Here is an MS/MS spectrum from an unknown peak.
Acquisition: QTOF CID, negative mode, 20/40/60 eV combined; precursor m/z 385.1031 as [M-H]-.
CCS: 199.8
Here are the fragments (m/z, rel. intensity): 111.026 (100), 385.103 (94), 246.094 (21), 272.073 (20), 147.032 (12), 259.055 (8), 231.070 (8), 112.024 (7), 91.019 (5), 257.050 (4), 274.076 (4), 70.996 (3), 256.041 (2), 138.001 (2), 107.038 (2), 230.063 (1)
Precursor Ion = C20H18FN2O3S-
Formula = C20H19FN2O3S
Smiles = COc1ccc(COc2cccc(F)c2)cc1NC(=O)Cc1csc(C)n1
